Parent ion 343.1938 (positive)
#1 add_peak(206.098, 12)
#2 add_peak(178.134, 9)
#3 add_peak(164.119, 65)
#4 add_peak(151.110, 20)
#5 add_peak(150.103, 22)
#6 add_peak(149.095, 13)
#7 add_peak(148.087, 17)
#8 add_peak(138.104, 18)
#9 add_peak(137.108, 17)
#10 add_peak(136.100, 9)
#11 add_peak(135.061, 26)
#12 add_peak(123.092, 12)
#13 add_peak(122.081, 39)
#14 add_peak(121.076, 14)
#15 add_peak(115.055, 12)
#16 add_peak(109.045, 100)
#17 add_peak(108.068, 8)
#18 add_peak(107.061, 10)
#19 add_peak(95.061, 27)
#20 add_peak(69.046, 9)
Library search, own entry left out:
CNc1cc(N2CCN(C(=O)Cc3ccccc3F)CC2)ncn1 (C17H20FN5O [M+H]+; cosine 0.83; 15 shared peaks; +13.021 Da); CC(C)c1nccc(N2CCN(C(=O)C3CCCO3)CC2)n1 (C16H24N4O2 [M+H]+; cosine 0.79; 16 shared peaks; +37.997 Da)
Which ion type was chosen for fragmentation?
[M+H]+
Formula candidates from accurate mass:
C18H30O4S (+0.1 ppm), C11H30N6O2S2 (-1.9 ppm), C9H24F2N10S (-2.6 ppm), C19H23FN4O (+2.7 ppm), C16H33ClFO2P (-7.4 ppm); 41 CHNOPSFCl formulas within 10 ppm
Give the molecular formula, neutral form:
C19H23FN4O
Annotate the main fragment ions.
206.098 C12H13FNO+, 164.119 C9H14N3+, 150.103 C8H12N3+, 148.087 C8H10N3+, 123.092 C7H11N2+, 121.076 C7H9N2+, 109.045 C7H6F+, 107.061 C6H7N2+
Identify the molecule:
2-(2-fluorophenyl)-1-{4-[2-(propan-2-yl)pyrimidin-4-yl]piperazin-1-yl}ethan-1-one
Report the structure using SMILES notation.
CC(C)c1nccc(N2CCN(C(=O)Cc3ccccc3F)CC2)n1
Instrument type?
Bruker timsTOF Pro 2
Which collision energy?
60 eV
Collision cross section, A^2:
185.2
